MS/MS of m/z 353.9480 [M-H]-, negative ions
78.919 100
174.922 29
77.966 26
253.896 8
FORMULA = C10H14BrNO4S2
FRAGMENTS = 253.896 C5H5BrNO2S2-; 174.922 C5H4BrS-; 78.919 Br-; 77.966 NO2S-
GROUPS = carboxylic acid; sulfonamide; thiophene; aryl bromide
SMILES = Cc1cc(Br)c(S(=O)(=O)NC(C(=O)O)C(C)C)s1
NAME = (2S)-2-(3-bromo-5-methylthiophene-2-sulfonamido)-3-methylbutanoic acid
INSTRUMENT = Bruker timsTOF Pro 2
COLLISION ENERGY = 60 eV
CCS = 163.4
